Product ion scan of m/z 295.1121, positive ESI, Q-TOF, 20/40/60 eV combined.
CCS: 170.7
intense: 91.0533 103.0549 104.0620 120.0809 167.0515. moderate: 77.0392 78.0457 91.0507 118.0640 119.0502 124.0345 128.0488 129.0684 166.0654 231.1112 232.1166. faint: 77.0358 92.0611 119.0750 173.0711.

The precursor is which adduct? [M+H]+
Chemical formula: C14H18N2O3S
Q: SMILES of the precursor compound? CS(=O)CC(NC(=O)C(=O)NC1CC1)c1ccccc1
